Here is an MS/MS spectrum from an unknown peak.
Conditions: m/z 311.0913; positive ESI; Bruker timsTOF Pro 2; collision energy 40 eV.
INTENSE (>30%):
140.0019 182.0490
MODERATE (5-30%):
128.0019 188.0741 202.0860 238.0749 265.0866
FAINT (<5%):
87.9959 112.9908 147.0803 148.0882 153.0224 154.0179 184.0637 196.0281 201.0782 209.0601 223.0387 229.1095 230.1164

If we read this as [M+H]+, the neutral should be 311.0913 - 1.0073 = 310.0840 Da.
64 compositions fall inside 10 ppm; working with C13H15ClN4O3 (+2.4 ppm; RDBE 8).
Peak-by-peak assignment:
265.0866 C12H14ClN4O+, loss of formic acid (or H2O + CO) (CH2O2)
230.1164 C12H14N4O+, loss of CH2ClO2
229.1095 C12H13N4O+, loss of CH3ClO2
223.0387 C9H8ClN4O+, loss of C4H8O2
182.0490 C8H9ClN3+, loss of C5H7NO3
140.0019 C5H3ClN3+, loss of C8H13NO3
128.0019 C4H3ClN3+, loss of C9H13NO3
Observed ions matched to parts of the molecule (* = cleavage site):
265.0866 *C1(NC(=O)c2nc(N3CCCC3)ncc2Cl)CC1
230.1164 *c1cnc(N2CCCC2)nc1C(=O)NC1(*)CC1
229.1095 *c1cnc(N2CCCC2)nc1C(=O)NC1(*)CC1
223.0387 *NC(=O)c1nc(N2CCCC2)ncc1Cl
The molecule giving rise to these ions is O=C(NC1(C(=O)O)CC1)c1nc(N2CCCC2)ncc1Cl (C13H15ClN4O3).
